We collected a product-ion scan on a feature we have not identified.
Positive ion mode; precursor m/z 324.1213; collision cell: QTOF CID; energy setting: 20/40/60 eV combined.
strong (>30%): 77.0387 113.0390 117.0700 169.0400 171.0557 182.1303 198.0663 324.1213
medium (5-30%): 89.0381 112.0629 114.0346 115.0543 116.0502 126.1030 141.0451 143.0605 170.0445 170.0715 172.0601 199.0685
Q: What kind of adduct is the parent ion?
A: [M+H]+
Q: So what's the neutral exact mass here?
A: 323.1131
Q: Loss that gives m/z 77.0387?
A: C9H9N7O2
Q: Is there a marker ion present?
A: 77.0387 = phenyl
Q: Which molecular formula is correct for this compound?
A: C15H13N7O2
Q: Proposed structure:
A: CCc1noc(Cn2nnc3c(cnn3-c3ccccc3)c2=O)n1
Q: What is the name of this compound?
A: 3-[(3-ethyl-1,2,4-oxadiazol-5-yl)methyl]-7-phenyl-3H,4H,7H-pyrazolo[3,4-d][1,2,3]triazin-4-one
